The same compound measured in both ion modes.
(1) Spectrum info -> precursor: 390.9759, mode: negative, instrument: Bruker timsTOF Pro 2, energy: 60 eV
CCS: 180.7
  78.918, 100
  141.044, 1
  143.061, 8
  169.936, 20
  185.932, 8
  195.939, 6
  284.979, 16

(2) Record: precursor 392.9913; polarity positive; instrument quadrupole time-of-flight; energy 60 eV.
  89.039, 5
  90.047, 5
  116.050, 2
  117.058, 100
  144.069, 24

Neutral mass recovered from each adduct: 391.9832 from 390.9759 as [M-H]-; 391.9840 from 392.9913 as [M+H]+.
Predicted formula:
C16H13BrN2O3S
What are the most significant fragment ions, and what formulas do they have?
from the [M-H]- precursor, 169.936 C6H3BrO-; 143.061 C9H7N2-; 78.918 Br-
Molecule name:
4-bromo-3-methoxy-N-(quinolin-3-yl)benzene-1-sulfonamide
Structure, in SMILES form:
c1(OC)cc(S(=O)(=O)Nc2cnc3ccccc3c2)ccc1Br
